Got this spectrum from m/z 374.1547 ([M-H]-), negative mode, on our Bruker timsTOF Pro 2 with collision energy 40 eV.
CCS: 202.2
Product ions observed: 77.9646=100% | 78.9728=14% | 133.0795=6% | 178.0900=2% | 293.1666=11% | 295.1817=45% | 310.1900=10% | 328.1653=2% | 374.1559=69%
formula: C19H25N3O3S
smiles: NS(=O)(=O)N1CCc2ccc(NC(=O)C3C4CC5CC(C4)CC3C5)cc21
